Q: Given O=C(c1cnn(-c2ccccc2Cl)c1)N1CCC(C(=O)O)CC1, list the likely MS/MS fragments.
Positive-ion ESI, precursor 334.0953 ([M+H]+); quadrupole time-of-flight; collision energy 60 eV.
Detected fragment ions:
INTENSE, over 30%: 111.001, 123.000, 138.011, 142.053, 150.011, 205.017 | MODERATE, 5 to 30%: 114.035, 115.042, 141.046, 149.016, 162.011, 163.007, 170.048, 177.022, 178.006, 179.004
Ion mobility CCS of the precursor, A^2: 179.2
